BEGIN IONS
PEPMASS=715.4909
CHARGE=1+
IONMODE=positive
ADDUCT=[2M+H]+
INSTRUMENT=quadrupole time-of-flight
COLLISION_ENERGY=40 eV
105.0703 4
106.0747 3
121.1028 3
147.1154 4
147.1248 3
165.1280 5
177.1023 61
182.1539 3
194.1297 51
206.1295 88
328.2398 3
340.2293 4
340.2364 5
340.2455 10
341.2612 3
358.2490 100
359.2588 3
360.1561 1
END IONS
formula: C21H31N3O2
smiles: O=C(c1cc(C2CCCCC2)n[nH]1)N1CC2(CCC2)C1C1CCOCC1
